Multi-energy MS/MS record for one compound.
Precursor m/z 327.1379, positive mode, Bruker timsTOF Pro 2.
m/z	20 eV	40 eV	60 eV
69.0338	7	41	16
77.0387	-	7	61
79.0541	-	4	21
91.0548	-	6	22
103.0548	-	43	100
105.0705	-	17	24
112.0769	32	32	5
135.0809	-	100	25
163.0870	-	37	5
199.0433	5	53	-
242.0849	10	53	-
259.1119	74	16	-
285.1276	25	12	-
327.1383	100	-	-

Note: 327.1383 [C15H23N2O4S+] is the top peak at low CE, replaced by 103.0548 [C8H7+] once the energy is high.
{"adduct": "[M+H]+", "fragments": "285.1276 C13H21N2O3S+; 259.1119 C11H19N2O3S+; 242.0849 C11H16NO3S+; 199.0433 C9H11O3S+; 135.0809 C9H11O+; 112.0769 C6H10NO+; 105.0705 C8H9+; 103.0548 C8H7+", "formula": "C15H22N2O4S", "smiles": "COCCc1ccc(S(=O)(=O)N2CCNC(=O)CC2C)cc1"}
